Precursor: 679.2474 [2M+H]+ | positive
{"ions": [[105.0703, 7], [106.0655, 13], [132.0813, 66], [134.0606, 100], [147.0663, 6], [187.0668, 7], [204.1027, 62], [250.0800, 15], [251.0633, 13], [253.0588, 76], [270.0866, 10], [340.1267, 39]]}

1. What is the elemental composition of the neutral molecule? C16H16F3N3O2
2. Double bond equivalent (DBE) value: 9
3. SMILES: O=C(NC1CC(O)C1)c1ccc(Cn2ccc(C(F)(F)F)n2)cc1
4. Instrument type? Bruker timsTOF Pro 2
5. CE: 60 eV
6. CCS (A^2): 240.5
